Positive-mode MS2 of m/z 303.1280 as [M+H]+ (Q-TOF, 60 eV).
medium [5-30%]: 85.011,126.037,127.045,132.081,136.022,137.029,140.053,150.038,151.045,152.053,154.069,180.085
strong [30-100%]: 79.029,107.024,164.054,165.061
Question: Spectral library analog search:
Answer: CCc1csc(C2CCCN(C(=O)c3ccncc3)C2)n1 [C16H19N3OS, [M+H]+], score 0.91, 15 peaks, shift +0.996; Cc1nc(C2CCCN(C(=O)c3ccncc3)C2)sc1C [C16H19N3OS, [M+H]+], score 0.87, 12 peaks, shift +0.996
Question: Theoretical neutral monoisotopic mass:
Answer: 302.1201
Question: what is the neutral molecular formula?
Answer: C15H18N4OS
Question: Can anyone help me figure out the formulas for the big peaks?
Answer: 165.061 C9H11NS+; 164.054 C9H10NS+; 140.053 C7H10NS+; 107.024 C5H3N2O+; 79.029 C4H3N2+
Question: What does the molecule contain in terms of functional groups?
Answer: amide; piperidine; thiazole; pyrimidine
Question: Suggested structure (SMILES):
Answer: CCc1csc(C2CCCN(C(=O)c3cncnc3)C2)n1
Question: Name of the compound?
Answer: 5-[3-(4-ethyl-1,3-thiazol-2-yl)piperidine-1-carbonyl]pyrimidine
